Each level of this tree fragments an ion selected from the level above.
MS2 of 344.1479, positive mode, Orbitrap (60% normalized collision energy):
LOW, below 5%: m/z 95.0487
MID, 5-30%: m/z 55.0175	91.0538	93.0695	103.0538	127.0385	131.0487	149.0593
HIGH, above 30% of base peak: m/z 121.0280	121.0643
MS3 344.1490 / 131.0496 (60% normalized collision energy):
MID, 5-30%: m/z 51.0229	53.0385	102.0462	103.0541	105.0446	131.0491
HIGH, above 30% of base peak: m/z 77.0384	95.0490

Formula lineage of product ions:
C19H22NO5+, minus C10H15NO4 gives C9H7O+
Ionization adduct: [M+H]+. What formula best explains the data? C19H21NO5. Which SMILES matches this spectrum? CCOc1ccccc1C(=O)N1CCC(Oc2cc(C)oc(=O)c2)C1.
